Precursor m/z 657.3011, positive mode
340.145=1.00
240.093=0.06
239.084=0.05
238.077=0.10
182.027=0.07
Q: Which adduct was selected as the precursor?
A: [2M+Na]+
Q: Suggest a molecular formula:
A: C14H21F2N3O3
Q: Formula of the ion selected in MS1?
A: C28H42F4N6NaO6+
Q: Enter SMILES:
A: COC(=O)C(C)(C)C(C)(C)NC(=O)c1cnn(C)c1C(F)F
Q: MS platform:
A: Bruker timsTOF Pro 2
Q: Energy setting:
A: 60 eV
Q: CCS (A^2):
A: 260.0
